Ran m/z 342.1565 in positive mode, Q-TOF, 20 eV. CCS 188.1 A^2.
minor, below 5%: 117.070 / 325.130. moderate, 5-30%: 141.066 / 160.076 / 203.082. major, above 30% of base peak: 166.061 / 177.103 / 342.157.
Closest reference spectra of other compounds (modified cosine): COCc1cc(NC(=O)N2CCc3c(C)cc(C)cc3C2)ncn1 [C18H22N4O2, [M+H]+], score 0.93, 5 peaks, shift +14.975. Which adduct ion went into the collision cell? [M+H]+. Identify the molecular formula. C17H19N5O3. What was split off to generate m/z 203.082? C6H9N3O. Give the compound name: N2-[6-(methoxymethyl)pyrimidin-4-yl]-1,2,3,4-tetrahydroisoquinoline-2,5-dicarboxamide. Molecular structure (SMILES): COCc1cc(NC(=O)N2CCc3c(cccc3C(N)=O)C2)ncn1.
